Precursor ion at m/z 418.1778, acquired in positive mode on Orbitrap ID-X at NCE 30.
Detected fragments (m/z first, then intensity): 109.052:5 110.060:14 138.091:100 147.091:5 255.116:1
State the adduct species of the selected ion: [M+H]+
So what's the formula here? C21H27N3O4S
Proposed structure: CCCS(=O)(=O)N1CCCc2cc(NC(=O)Nc3ccccc3OCC)ccc21
